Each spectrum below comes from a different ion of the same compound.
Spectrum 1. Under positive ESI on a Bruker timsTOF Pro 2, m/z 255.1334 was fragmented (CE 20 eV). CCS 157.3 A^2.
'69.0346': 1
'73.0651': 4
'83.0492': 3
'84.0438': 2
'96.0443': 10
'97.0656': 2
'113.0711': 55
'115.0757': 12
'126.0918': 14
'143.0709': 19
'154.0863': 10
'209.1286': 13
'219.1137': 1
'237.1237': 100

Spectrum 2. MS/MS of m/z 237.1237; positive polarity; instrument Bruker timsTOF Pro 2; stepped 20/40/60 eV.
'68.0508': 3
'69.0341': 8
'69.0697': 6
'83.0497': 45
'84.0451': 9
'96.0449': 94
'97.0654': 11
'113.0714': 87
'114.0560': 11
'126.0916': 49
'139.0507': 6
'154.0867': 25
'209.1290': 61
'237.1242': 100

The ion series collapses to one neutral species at 254.1261 from 255.1334 as [M+H]+; 254.1270 from 237.1237 as [M+H-H2O]+.
formula: C12H18N2O4
fragments: from the [M+H-H2O]+ precursor, 209.1290 C11H17N2O2+; 126.0916 C7H12NO+; 113.0714 C5H9N2O+; 96.0449 C5H6NO+; 83.0497 C5H7O+
smiles: Cc1conc1CNC(=O)CC(C)(C)CC(=O)O
